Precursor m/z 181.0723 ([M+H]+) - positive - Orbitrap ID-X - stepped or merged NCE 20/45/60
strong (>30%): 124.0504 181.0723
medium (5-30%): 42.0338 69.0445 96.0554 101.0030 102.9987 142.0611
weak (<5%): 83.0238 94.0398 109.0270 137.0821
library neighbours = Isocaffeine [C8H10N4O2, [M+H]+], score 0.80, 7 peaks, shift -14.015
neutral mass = 180.0647
formula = C7H8N4O2
precursor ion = C7H9N4O2+
class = Imidazopyrimidines / Purines and purine derivatives
smiles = O=c1n(C)c(=O)c2[nH]cnc2n1C
name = theophylline
reported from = Paullinia cupana, Ilex paraguariensis, Theobroma cacao, among others
